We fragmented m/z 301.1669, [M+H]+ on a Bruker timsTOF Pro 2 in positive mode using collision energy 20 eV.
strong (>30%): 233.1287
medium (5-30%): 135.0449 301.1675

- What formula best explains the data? C16H20N4O2
- Which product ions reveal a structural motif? 135.0449 = methylenedioxybenzyl or methoxybenzoyl
- Groups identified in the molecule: amide, methoxy, tertiary amine, benzene ring, piperazine, imidazole
- Connectivity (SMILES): COc1ccccc1C(=O)N1CCN(C)C(c2ncc[nH]2)C1
